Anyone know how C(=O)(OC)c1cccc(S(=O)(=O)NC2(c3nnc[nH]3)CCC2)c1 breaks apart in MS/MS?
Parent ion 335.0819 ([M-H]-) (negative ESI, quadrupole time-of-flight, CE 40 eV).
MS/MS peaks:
214.0179 999 C8H8NO4S-
150.0562 295
135.0327 219
91.0427 92
175.0512 50
120.0567 44 C6H6N3-
CCS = 175.3
